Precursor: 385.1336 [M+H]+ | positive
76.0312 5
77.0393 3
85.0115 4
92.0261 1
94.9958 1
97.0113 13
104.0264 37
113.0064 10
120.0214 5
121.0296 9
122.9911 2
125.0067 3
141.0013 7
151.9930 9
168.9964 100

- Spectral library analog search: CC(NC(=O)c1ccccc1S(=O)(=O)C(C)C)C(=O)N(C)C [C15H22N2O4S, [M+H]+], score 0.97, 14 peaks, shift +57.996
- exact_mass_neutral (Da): 384.1256
- Elemental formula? C19H20N4O3S
- State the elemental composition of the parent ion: C19H21N4O3S+
- Can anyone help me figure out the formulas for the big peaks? 168.9964 C7H5O3S+, 113.0064 C5H5OS+, 97.0113 C5H5S+
- Is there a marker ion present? 77.0393 = phenyl
- Suggested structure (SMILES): n1(C)cnc(-c2cccc(NC(=O)c3ccccc3S(=O)(=O)CCC)c2)n1
- Instrument: Bruker timsTOF Pro 2
- Which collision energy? 60 eV
- CCS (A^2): 184.9
